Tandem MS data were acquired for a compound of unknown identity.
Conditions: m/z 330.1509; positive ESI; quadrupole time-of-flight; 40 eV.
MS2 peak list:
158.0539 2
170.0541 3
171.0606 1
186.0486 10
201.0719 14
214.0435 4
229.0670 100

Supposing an [M+H]+ ion, M works out to 330.1509 - 1.0073 = 329.1436 Da.
44 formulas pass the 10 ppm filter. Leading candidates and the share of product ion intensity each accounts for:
C16H21F2NO4 -0.7 ppm, 99%
C19H20FNO3 +2.7 ppm, 100%
C11H19N7O5 -3.5 ppm, 100%
C19H20FNO3 or C11H19N7O5? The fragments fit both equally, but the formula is C19H20FNO3 (+2.7 ppm, RDBE 10).
Sub-formulas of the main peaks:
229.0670 C14H10FO2+, loss of C5H11NO
214.0435 C13H7FO2+, loss of C6H14NO
201.0719 C13H10FO+, loss of C6H11NO2
186.0486 C12H7FO+, loss of C7H14NO2
Each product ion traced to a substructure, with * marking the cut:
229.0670 *C(=O)c1ccc(-c2ccc(OC)cc2)cc1F
214.0435 *Oc1ccc(-c2ccc(C(*)=O)c(F)c2)cc1
201.0719 *c1ccc(-c2ccc(OC)cc2)cc1F
186.0486 *Oc1ccc(-c2ccc(*)c(F)c2)cc1
On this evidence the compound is 1-{3-fluoro-4'-methoxy-[1,1'-biphenyl]-4-carbonyl}piperidin-3-ol (C19H20FNO3), SMILES C1C(O)CCCN1C(=O)c1ccc(-c2ccc(OC)cc2)cc1F.
